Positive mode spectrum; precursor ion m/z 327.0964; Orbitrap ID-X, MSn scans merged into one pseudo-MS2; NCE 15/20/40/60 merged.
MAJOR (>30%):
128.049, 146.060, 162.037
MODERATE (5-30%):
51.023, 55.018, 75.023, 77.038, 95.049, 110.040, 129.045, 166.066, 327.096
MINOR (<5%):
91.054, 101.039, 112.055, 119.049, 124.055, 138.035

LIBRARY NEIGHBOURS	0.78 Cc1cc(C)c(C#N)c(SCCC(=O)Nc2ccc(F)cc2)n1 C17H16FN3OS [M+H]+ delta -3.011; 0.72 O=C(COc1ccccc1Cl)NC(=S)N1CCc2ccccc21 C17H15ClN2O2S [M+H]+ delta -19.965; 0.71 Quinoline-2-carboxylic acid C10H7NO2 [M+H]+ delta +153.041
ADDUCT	[M+H]+
FORMULA	C18H15FN2OS
FRAGMENTS	166.066 C9H9FNO+; 162.037 C9H8NS+; 146.060 C9H8NO+; 128.049 C9H6N+; 75.023 C6H3+
DIAGNOSTIC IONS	77.038 = phenyl
RDBE	12
SMILES	O=C(CCSc1ccc2ccccc2n1)Nc1ccc(F)cc1
